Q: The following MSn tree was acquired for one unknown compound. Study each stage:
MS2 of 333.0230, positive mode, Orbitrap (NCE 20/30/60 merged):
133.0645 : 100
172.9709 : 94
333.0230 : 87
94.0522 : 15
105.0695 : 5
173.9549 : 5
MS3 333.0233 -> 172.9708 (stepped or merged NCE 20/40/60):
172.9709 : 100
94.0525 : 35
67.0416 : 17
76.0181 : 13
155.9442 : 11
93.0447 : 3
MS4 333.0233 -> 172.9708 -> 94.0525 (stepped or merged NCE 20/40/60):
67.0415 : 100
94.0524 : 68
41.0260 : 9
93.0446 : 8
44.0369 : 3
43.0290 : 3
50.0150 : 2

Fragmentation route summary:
C15H14BrN2O2+ -(C10H8O2)-> C5H6BrN2+ -(Br)-> C5H6N2+
Adduct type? [M+H]+
Suggest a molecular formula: C15H13BrN2O2
Candidate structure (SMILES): c12cc(CC(=O)Nc3ccc(Br)cn3)ccc1OCC2
